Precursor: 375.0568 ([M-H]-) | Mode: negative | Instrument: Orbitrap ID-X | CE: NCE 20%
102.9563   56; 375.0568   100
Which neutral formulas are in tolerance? C10H12F4N4O7 (-0.4 ppm), C18H17ClN2O3S (-2.0 ppm), C17H6F2N8O (+2.2 ppm), C11H19ClF5O4P (+3.0 ppm), C9H16ClF2N6O4P (+3.6 ppm); 91 CHNOPSFCl formulas within 5 ppm. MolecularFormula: C18H17ClN2O3S.
